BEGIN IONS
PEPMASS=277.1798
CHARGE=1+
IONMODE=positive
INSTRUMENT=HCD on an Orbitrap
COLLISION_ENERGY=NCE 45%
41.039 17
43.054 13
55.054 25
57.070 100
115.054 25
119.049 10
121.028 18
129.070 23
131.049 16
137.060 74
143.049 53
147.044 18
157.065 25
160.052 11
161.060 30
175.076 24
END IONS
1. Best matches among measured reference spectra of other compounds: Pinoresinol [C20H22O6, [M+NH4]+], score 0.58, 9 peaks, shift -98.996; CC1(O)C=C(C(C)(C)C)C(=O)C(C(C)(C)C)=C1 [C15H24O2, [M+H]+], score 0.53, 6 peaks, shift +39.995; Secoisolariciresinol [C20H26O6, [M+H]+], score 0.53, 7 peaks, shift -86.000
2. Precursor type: [M+H]+
3. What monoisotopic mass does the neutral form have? 276.1725
4. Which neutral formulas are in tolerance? C17H24O3 (-0.1 ppm), C15H26F2S (+0.7 ppm), C11H25N4O2P (+3.7 ppm); 6 CHNOPSFCl formulas within 5 ppm
5. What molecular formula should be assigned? C17H24O3
6. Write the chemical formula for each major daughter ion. 143.049 C10H7O+, 137.060 C8H9O2+, 57.070 C4H9+
7. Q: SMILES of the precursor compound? C(CCC)CCCC(=O)C=Cc1ccc(O)c(OC)c1
